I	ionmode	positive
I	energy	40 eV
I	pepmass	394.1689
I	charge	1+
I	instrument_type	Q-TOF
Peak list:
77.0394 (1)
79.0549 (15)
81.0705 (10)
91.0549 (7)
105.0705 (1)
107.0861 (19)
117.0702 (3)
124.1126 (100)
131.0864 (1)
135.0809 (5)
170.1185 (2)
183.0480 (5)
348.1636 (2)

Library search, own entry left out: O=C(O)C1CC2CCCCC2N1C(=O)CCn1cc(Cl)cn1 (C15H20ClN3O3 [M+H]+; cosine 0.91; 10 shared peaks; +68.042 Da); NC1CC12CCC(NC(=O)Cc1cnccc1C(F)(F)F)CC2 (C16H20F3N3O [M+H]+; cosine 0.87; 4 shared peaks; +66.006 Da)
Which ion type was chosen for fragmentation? [M+H]+
Which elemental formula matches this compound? C20H27NO5S
Formula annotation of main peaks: 124.1126 C8H14N+, 107.0861 C8H11+, 79.0549 C6H7+
Candidate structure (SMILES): O=C(O)C1CC2CCCCC2N1C(=O)CS(=O)(=O)CCCc1ccccc1
